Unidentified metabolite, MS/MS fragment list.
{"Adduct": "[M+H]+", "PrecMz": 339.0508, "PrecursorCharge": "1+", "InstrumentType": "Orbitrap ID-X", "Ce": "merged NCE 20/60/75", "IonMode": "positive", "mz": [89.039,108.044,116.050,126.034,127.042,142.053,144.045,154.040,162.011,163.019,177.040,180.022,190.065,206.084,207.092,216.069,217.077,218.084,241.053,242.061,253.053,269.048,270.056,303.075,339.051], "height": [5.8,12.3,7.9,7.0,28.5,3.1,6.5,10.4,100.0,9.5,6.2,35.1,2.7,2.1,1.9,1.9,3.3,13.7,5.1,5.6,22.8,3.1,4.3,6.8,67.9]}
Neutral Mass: 338.0434
Fragments: 253.053 C15H10ClN2+, 218.084 C15H10N2+, 162.011 C9H5ClN+, 127.042 C9H5N+, 108.044 C6H6NO+
Formula: C16H10ClF3N2O
Rdbe: 11
Smiles: FC(F)(F)Oc1ccc(Nc2ccc3cccc(Cl)c3n2)cc1
